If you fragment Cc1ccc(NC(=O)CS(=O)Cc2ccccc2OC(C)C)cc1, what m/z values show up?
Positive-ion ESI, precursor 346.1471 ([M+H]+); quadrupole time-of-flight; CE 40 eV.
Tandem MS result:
- LARGE [above 30% of base peak]: 107.0502 / 149.0977
- MEDIUM [5-30%]: 149.1044 / 77.0406 / 79.0553
